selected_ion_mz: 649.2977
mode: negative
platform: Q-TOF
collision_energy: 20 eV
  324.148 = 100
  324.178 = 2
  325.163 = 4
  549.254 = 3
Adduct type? [2M-H]-
Mass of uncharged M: 325.1539
What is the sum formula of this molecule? C17H19N5O2
